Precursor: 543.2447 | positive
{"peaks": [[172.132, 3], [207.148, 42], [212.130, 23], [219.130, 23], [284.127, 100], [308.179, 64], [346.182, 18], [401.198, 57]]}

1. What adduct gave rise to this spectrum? [2M+Na]+
2. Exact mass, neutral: 260.1273
3. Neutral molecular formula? C13H16N4O2
4. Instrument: Bruker timsTOF Pro 2
5. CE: 60 eV
6. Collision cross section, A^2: 233.2
